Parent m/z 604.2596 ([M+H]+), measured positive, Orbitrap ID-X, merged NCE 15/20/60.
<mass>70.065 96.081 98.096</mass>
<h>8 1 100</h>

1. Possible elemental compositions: C32H35ClFN7O2 (-0.3 ppm), C27H35ClF5N7O (+1.9 ppm), C25H40ClFN7O5P (+3.7 ppm); 278 CHNOPSFCl formulas within 5 ppm
2. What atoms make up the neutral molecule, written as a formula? C32H35ClFN7O2
3. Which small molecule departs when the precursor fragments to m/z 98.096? C26H24ClFN6O2
4. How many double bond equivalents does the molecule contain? 18
5. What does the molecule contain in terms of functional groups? amide, tertiary amine, aniline nitrogen, nitrile, benzene ring, piperazine, pyrrolidine
6. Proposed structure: C=C(F)C(=O)N1CCN(c2nc(OCC3CCCN3C)nc3c2CCN(c2cccc4cccc(Cl)c24)C3)CC1CC#N
